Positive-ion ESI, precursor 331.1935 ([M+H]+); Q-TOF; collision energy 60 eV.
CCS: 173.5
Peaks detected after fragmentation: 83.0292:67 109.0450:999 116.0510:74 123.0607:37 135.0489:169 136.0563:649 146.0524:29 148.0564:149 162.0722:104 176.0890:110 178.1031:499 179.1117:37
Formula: C18H23FN4O
Name: (1R,2R,3S)-3-({[2-fluoro-6-(pyrrolidin-1-yl)phenyl]methyl}amino)-2-(1H-pyrazol-1-yl)cyclobutan-1-ol
Smiles: OC1CC(NCc2c(F)cccc2N2CCCC2)C1n1cccn1
